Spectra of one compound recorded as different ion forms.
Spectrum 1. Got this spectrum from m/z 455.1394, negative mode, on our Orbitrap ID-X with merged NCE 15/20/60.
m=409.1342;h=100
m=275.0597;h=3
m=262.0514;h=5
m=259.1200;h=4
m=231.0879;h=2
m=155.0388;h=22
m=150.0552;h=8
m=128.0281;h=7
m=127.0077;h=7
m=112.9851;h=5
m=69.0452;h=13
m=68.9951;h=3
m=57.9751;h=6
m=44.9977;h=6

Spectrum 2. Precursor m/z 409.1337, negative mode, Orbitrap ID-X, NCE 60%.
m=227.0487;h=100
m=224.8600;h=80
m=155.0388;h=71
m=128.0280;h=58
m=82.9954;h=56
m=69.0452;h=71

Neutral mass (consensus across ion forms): 410.1412 from 455.1394 as [M+HCOO]-; 410.1410 from 409.1337 as [M-H]-
FORMULA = C21H22N4O3S
FRAGMENTS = from the [M+HCOO]- precursor, 409.1342 C21H21N4O3S-; 275.0597 C12H11N4O2S-; 259.1200 C13H15N4O2-
SMILES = CCn1c(CNC(=O)c2ccc(OC)cc2)nnc1SCC(=O)c1ccccc1
